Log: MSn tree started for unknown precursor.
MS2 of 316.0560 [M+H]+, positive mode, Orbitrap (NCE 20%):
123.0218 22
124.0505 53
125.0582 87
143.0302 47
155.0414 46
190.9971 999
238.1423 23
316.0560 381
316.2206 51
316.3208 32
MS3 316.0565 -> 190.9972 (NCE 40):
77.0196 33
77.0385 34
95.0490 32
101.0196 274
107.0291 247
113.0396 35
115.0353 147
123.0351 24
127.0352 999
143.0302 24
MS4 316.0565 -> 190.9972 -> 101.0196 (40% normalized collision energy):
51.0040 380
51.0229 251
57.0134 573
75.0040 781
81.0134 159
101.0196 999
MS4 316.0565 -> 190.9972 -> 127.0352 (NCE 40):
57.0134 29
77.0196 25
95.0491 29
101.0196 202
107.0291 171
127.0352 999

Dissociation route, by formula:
C12H12F2N3O3S+ -(C5H7N3O)-> C7H5F2O2S+ -(O2S)-> C7H5F2+
Top-ranked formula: C12H11F2N3O3S. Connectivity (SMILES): Cc1cc(F)c(S(=O)(=O)Nc2nnc(C3CC3)o2)cc1F. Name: N-(5-cyclopropyl-1,3,4-oxadiazol-2-yl)-2,5-difluoro-4-methylbenzene-1-sulfonamide.
